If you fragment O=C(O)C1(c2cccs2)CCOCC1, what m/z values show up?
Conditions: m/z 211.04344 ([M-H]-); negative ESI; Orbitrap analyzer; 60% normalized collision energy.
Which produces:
{56.98003 <190> 82.99555 <146> 91.05499 <110> 96.00339 <60> 109.01133 <1000> 122.01914 <225> 135.02687 <819> 137.04259 <138>}
